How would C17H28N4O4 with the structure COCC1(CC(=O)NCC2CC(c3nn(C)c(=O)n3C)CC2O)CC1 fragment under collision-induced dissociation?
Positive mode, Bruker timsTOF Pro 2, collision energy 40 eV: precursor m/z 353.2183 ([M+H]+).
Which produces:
strong: 192.114 | medium: 114.067, 126.067, 135.093, 164.083, 180.114, 209.141, 235.120 | weak: 79.055, 94.066, 99.081, 177.090, 178.098, 190.098, 253.131
